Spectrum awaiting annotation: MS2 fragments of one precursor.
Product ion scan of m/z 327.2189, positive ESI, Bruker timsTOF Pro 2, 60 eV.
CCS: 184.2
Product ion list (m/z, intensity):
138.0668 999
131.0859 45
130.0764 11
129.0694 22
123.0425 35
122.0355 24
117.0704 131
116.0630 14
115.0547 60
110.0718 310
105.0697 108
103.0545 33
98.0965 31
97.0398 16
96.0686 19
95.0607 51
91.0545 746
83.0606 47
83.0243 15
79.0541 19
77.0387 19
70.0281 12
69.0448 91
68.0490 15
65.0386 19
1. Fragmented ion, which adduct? [M+H]+
2. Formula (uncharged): C19H26N4O
3. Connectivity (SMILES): Cc1cc(NC(=O)N2CCC(C)(C)C(c3ccccc3)C2)nn1C
4. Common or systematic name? N-(1,5-dimethyl-1H-pyrazol-3-yl)-4,4-dimethyl-3-phenylpiperidine-1-carboxamide
